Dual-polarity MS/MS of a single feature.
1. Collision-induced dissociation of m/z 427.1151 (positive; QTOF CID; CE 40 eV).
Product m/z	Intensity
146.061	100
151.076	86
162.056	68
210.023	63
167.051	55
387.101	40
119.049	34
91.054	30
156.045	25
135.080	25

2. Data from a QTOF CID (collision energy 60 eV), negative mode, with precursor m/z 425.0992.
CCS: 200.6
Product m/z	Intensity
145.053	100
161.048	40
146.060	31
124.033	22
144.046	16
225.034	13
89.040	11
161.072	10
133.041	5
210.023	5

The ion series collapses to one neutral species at 426.1078 from 427.1151 as [M+H]+; 426.1065 from 425.0992 as [M-H]-.
formula	C19H20F2N2O5S
fragments	from the [M+H]+ precursor, 167.051 C9H8FO2+, 135.080 C9H11O+, 119.049 C8H7O+, 91.054 C7H7+
smiles	COc1cc(CCNS(=O)(=O)c2ccc3c(c2)CCC(=O)N3)ccc1OC(F)F
name	N-{2-[4-(difluoromethoxy)-3-methoxyphenyl]ethyl}-2-oxo-1,2,3,4-tetrahydroquinoline-6-sulfonamide
